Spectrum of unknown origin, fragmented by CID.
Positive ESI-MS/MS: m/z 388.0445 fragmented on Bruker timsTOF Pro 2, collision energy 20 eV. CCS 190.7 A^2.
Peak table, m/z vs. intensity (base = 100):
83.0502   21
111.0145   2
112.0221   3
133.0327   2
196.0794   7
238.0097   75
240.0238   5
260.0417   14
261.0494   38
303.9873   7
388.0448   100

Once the [M+H]+ adduct is accounted for, M = 388.0445 - 1.0073 = 387.0372 Da.
Accurate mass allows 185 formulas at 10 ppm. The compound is C16H18ClNO4S2 (+1.7 ppm, 8 rings plus double bonds).
Consistent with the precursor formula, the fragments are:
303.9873 C11H11ClNO3S2+, loss of C5H8O
260.0417 C10H14NO3S2+, loss of C6H5ClO
240.0238 C11H11ClNOS+, loss of C5H8O3S
238.0097 C11H9ClNOS+, loss of C5H10O3S
83.0502 C5H7O+, loss of C11H12ClNO3S2
Assign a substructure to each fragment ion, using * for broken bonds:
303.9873 *S(=O)(=O)Cc1csc(COc2ccc(Cl)cc2)n1
260.0417 *Cc1nc(CS(=O)(=O)C2CCOCC2)cs1
240.0238 *Cc1csc(COc2ccc(Cl)cc2)n1
238.0097 *Cc1csc(COc2ccc(Cl)cc2)n1
Confirmed: O=S(=O)(Cc1csc(COc2ccc(Cl)cc2)n1)C1CCOCC1 (C16H18ClNO4S2).
